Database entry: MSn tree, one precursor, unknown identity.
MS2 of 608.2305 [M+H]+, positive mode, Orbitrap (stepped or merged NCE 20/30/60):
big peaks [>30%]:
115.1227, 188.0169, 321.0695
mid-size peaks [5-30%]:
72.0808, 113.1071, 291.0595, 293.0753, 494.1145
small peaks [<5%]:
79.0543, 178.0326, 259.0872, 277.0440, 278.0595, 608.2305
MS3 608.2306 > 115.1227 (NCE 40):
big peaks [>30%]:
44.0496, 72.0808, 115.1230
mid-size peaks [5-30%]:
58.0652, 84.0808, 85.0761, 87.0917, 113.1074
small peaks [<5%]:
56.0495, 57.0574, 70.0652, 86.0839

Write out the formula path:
C32H33F3N5O2S+ -(C26H18F3N3O2S)-> C6H15N2+
1. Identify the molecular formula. C32H32F3N5O2S
2. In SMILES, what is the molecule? CCN1CCN(Cc2ccc(NC(=O)c3ccc(C)c(NC(=O)c4cncc(-c5cccs5)c4)c3)cc2C(F)(F)F)CC1
3. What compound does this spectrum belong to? ALW-II-41-27
